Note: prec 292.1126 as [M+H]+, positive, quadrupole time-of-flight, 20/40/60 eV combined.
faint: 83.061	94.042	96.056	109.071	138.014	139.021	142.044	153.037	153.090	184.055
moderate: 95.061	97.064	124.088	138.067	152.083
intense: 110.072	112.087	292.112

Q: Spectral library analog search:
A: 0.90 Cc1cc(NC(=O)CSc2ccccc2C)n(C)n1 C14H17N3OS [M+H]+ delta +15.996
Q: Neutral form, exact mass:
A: 291.1041
Q: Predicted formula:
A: C14H17N3O2S
Q: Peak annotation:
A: 152.083 C7H10N3O+, 112.087 C5H10N3+, 110.072 C5H8N3+
Q: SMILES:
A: COc1ccc(SCC(=O)Nc2cc(C)nn2C)cc1
